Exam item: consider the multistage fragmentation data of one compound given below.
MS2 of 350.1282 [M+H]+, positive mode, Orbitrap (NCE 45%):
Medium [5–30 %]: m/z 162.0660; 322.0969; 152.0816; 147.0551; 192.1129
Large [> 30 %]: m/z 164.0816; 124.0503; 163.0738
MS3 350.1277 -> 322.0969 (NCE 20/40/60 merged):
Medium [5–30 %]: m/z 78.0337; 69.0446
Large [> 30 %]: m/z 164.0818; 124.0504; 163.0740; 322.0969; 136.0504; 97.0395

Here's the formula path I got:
C15H20N5O3S+ -(C2H4)-> C13H16N5O3S+
Proposed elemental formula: C15H19N5O3S
Which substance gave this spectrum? N-[1-(3-ETHOXYPYRAZIN-2-YL)PYRROLIDIN-3-YL]PYRIDINE-3-SULFONAMIDE
Which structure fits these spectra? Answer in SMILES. CCOc1nccnc1N1CCC(NS(=O)(=O)c2cccnc2)C1
